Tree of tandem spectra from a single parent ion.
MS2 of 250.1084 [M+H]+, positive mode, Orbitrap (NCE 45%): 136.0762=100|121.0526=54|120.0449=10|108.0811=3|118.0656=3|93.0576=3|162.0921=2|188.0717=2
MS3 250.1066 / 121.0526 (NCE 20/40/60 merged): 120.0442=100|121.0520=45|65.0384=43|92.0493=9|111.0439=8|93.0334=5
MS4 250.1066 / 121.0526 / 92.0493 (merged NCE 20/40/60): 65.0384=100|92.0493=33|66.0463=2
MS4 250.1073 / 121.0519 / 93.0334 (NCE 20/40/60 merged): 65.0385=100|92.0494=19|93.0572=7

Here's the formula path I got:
C13H16NO4+, minus C6H9O3 gives C7H7NO+, minus CHO gives C6H6N+
C13H16NO4+, minus C6H9O3 gives C7H7NO+, minus CH2N gives C6H5O+
FORMULA: C13H15NO4
SMILES: COc1ccccc1N1CC(C(=O)O)CCC1=O
NAME: 1-(2-methoxyphenyl)-6-oxopiperidine-3-carboxylic acid
